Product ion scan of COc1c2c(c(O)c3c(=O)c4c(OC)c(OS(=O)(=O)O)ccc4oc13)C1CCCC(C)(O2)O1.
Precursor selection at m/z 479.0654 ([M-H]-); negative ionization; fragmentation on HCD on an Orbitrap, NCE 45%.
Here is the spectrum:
BEGIN PEAKS
297.076; I=7
313.034; I=47
314.042; I=7
326.042; I=6
341.065; I=88 C18H13O7-
369.060; I=45 C19H13O8-
384.083; I=100 C20H16O8-
399.107; I=34 C21H19O8-
END PEAKS
